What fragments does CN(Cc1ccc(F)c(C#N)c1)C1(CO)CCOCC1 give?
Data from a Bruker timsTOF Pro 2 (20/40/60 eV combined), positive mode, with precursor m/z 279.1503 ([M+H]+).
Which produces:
[134.041,999] C8H5FN+; [165.083,648] C9H10FN2+; [97.065,269] C6H9O+; [115.076,155] C6H11O2+; [107.030,151] C7H4F+; [279.151,95] C15H20FN2O2+; [136.056,75] C8H7FN+; [79.055,34]; [108.027,31]; [77.039,21] C6H5+
CCS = 166.5
